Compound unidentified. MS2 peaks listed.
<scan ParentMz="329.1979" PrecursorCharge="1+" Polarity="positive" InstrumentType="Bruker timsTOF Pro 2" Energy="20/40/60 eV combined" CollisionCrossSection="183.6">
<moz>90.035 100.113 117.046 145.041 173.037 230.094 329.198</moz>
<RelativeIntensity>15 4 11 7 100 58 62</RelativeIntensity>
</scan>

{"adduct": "[M+H]+", "neutral_mass": "328.1899", "precursor_ion": "C18H25N4O2+", "formula": "C18H24N4O2", "rdbe": "9", "groups": "amide, tertiary amine, benzene ring, piperidine", "smiles": "CC1CCN(C(C)CNC(=O)c2ccc(-c3ncon3)cc2)CC1", "name": "N-[2-(4-methylpiperidin-1-yl)propyl]-4-(1,2,4-oxadiazol-3-yl)benzamide"}
